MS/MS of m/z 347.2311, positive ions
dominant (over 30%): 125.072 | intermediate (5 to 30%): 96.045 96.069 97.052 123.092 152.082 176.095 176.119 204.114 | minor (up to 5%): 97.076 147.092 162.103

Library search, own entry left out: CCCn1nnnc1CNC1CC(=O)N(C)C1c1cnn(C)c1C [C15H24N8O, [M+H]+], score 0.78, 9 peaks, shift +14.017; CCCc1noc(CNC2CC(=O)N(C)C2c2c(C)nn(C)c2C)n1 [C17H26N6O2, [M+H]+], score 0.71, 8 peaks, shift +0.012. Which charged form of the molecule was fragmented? [M+H]+. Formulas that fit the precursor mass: C15H30F4N2O2 (-1.5 ppm), C16H26N8O (+2.5 ppm), C11H26F4N8 (+6.3 ppm), C18H35ClN2S (+8.3 ppm); 17 CHNOPSFCl formulas within 10 ppm. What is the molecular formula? C16H26N8O. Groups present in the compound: lactam, secondary amine, pyrazole. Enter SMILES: C(NC1CC(=O)N(C)C1c1c(C)nn(C)c1C)c1nnnn1CCC. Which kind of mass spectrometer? Bruker timsTOF Pro 2. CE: 40 eV. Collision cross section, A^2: 178.8.
